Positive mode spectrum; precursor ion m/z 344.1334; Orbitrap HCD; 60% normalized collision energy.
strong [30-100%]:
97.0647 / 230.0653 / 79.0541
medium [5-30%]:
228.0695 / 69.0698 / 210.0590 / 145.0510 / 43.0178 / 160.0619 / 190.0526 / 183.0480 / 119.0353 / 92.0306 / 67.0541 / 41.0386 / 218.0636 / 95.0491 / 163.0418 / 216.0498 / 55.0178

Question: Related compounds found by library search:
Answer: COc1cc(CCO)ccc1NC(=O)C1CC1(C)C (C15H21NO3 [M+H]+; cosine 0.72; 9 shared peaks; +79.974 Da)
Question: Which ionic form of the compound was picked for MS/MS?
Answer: [M+H]+
Question: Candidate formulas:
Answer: C14H16F3N5O2 (+1.5 ppm), C17H18FN5S (-1.7 ppm), C19H19ClFN3 (+2.8 ppm); 29 CHNOPSFCl formulas within 5 ppm
Question: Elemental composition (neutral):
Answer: C14H16F3N5O2
Question: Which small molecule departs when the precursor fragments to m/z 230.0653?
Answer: C6H10O2
Question: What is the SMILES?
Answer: O1CCCC2(C1)CN(c1nc(C(F)(F)F)nc3nc[nH]c13)CCO2
